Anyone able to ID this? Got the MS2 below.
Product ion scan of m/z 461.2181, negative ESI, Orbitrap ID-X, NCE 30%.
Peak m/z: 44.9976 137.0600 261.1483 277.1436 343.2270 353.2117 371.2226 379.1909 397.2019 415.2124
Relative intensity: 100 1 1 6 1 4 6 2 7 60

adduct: [M+HCOO]-
formula: C24H32O6
groups: ketone; alcohol; steroid-type tetracycle
smiles: o1cc(C2CCC3(O)C4CCC5CC(O)CCC5(C)C4C(=O)C(O)C23C)ccc1=O
reported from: Bufo gargarizans, Bufo bufo
